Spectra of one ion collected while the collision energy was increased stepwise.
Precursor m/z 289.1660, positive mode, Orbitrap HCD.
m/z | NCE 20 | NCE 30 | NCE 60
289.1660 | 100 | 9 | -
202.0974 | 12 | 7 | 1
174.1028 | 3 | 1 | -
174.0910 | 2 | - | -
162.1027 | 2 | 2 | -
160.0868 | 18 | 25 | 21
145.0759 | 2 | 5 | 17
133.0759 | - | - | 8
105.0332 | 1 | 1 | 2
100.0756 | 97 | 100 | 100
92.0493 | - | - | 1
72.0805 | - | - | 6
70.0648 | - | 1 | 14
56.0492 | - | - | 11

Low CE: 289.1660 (C15H21N4O2+) most intense. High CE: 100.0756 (C5H10NO+) most intense.
ADDUCT: [M+H]+
FORMULA: C15H20N4O2
SMILES: Cn1c(CNC(=O)CN2CCOCC2)nc2ccccc21
